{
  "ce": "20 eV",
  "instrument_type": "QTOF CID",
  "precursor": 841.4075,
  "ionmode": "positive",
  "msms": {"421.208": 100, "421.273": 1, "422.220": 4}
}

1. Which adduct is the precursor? [2M+H]+
2. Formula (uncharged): C19H23F3N8
3. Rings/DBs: 11
